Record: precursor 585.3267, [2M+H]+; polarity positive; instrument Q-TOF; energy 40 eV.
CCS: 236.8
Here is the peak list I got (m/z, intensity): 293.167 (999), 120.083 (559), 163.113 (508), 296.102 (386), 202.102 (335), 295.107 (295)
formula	C16H21FN2O2
precursor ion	C32H43F2N4O4+
groups	alcohol; urea; benzene ring; pyrrolidine
smiles	O=C(NC1CC(c2ccccc2)C1)N1CCC(F)(CO)C1
name	3-fluoro-3-(hydroxymethyl)-N-[(1r,3r)-3-phenylcyclobutyl]pyrrolidine-1-carboxamide
